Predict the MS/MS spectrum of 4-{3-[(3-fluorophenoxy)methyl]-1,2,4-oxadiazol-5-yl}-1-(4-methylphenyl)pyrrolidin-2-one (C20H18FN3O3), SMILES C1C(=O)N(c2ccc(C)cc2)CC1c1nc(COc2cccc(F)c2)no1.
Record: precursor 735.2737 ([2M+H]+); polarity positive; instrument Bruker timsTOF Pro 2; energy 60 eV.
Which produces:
120.0810:1.000 (C8H10N+)
132.0470:0.047
146.0967:0.030 (C10H12N+)
167.0615:0.386 (C8H8FN2O+)
168.0456:0.099
174.0919:0.824 (C11H12NO+)
200.0699:0.076 (C12H10NO2+)
202.0870:0.093
221.0719:0.520 (C11H10FN2O2+)
